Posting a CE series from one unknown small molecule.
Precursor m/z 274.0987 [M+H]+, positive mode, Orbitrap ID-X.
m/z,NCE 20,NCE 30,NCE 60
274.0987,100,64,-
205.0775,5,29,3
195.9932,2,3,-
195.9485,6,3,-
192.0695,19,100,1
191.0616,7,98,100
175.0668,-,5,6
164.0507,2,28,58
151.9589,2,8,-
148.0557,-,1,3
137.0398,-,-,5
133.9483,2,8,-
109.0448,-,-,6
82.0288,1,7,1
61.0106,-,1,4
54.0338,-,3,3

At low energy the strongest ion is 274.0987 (C14H13FN3O2+), but at high energy 191.0616 (C10H8FN2O+) outgrows it.
{"fragments": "205.0775 C11H10FN2O+, 192.0695 C10H9FN2O+, 191.0616 C10H8FN2O+, 164.0507 C9H7FNO+", "formula": "C14H12FN3O2", "smiles": "Cn1nccc1-c1ccc(F)cc1OCc1ccon1"}
